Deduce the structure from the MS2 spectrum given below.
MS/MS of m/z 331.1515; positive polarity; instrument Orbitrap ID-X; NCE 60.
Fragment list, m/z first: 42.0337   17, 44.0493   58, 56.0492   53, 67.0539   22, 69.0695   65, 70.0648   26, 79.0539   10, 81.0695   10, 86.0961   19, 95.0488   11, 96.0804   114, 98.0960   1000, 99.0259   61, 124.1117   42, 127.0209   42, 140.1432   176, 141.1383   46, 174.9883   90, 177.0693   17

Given [M+H]+, one obtains M = 331.1515 - 1.0073 = 330.1442 Da.
Formula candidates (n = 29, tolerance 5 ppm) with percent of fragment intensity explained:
C13H20F2N6S +1.2 ppm, 97%
C15H26N2O2S2 +2.0 ppm, 99%
C10H21F3N6OS -2.2 ppm, 95%
best_formula=C15H26N2O2S2 ppm_error=+2.0 rdbe=4
Assign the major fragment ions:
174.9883 C6H7O2S2+, loss of C9H20N2
141.1383 C8H17N2+, loss of C7H10O2S2
140.1432 C9H18N+, loss of C6H9NO2S2
99.0259 C5H7S+, loss of C10H20N2O2S
98.0960 C6H12N+, loss of C9H15NO2S2
96.0804 C6H10N+, loss of C9H17NO2S2
69.0695 C5H9+, loss of C10H18N2O2S2
56.0492 C3H6N+, loss of C12H21NO2S2
44.0493 C2H6N+, loss of C13H21NO2S2
Formula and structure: C15H26N2O2S2; CCc1ccc(S(=O)(=O)NCC2CCN(C(C)C)CC2)s1
